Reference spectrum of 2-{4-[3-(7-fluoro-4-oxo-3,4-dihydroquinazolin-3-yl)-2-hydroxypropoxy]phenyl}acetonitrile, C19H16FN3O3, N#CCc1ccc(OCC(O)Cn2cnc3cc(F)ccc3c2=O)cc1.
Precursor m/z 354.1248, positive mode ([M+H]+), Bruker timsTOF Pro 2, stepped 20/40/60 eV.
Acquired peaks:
```text
165.047: 999 "C8H6FN2O+"
354.126: 749 "C19H17FN3O3+"
221.073: 119 "C11H10FN2O2+"
148.020: 118 "C8H3FNO+"
138.035: 106
150.036: 74
147.036: 68 "C8H4FN2+"
116.050: 54 "C8H6N+"
132.057: 48
178.055: 45 "C9H7FN2O+"
110.040: 45
122.041: 45
107.050: 42
336.115: 27 "C19H15FN3O2+"
117.071: 27
177.047: 26 "C9H6FN2O+"
131.050: 24
203.063: 22 "C11H8FN2O+"
```
CCS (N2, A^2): 172.8
